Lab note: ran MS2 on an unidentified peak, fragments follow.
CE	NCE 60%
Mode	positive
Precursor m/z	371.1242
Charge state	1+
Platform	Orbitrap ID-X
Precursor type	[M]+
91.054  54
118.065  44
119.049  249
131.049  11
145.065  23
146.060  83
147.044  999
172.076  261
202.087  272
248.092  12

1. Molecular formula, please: C19H19N2O6+
2. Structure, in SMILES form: O=C(C=Cc1ccc(O)cc1)NC(CC[n+]1cccc(C(=O)O)c1)C(=O)O
